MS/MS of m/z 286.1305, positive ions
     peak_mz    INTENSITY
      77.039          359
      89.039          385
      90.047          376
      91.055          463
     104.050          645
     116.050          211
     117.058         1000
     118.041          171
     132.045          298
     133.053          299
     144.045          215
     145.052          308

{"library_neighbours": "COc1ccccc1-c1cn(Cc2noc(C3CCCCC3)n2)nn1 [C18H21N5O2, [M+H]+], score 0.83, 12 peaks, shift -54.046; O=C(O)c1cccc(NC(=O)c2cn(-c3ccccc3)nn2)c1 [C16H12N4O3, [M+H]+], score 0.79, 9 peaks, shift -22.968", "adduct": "[M+H]+", "neutral_mass": "285.1226", "formula": "C14H15N5O2", "fragments": "91.055 C7H7+; 90.047 C7H6+; 89.039 C7H5+; 77.039 C6H5+", "smiles": "CCc1nc(Cn2cc(-c3ccccc3OC)nn2)no1", "instrument": "Bruker timsTOF Pro 2", "collision_energy": "60 eV", "ccs": "168.5"}
